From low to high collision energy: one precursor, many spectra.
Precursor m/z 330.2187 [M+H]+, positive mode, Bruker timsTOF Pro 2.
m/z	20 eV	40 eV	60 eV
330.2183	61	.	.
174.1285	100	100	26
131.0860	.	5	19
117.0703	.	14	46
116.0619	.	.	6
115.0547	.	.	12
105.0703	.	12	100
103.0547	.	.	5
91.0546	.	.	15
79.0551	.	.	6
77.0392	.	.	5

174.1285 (C12H16N+) rules the low-energy spectrum, and 105.0703 (C8H9+) rules the high-energy one.
{"fragments": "174.1285 C12H16N+, 131.0860 C10H11+, 117.0703 C9H9+, 115.0547 C9H7+, 105.0703 C8H9+, 91.0546 C7H7+", "formula": "C19H27N3O2", "smiles": "CC(C(=O)N1CCCC(C(N)=O)C1)N1CCCc2ccccc2C1", "name": "1-[2-(2,3,4,5-tetrahydro-1H-2-benzazepin-2-yl)propanoyl]piperidine-3-carboxamide"}
